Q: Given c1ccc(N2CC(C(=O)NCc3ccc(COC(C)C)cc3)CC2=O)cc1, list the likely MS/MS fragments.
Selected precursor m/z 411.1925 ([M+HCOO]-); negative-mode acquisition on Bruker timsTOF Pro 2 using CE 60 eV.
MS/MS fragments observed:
116.051:100[C8H6N-] 172.076:89[C11H10NO-] 232.134:80[C14H18NO2-] 260.129:32[C15H18NO3-] 118.066:14[C8H8N-] 204.103:10[C12H14NO2-] 97.016:9 200.071:7[C12H10NO2-] 144.046:7[C9H6NO-] 96.009:3[C4H2NO2-]
Ion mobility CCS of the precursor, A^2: 207.4
